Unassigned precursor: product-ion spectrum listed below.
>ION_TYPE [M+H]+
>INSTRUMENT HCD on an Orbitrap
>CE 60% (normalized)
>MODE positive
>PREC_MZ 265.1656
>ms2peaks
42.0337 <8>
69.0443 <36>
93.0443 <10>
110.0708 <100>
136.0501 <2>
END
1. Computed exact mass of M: 264.1586
2. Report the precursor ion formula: C13H21N4O2+
3. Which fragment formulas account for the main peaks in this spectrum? 110.0708 C5H8N3+; 93.0443 C5H5N2+; 69.0443 C3H5N2+
4. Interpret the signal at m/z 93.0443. C5H5N2+
5. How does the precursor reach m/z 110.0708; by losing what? C8H13NO2
6. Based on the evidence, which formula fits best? C13H20N4O2
7. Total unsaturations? 6
8. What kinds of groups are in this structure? urea, pyrimidine
9. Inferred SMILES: Cc1nccc(NC(=O)NC(C)C2CCOCC2)n1
